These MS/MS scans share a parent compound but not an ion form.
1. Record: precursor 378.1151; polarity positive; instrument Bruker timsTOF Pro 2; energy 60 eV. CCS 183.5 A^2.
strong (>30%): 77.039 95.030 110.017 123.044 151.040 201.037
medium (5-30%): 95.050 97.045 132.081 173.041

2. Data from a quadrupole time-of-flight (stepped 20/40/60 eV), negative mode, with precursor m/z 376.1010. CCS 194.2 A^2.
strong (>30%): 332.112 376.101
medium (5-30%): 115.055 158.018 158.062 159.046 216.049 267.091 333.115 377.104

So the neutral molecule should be 377.1078 from 378.1151 as [M+H]+, 377.1083 from 376.1010 as [M-H]-.
- MolecularFormula: C19H17F2NO5
- Major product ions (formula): from the [M+H]+ precursor, 201.037 C9H7F2O3+; 173.041 C8H7F2O2+; 123.044 C7H7O2+; 95.050 C6H7O+
- SMILES: COc1ccc(C(=O)NC2(C(=O)O)Cc3ccccc3C2)cc1OC(F)F
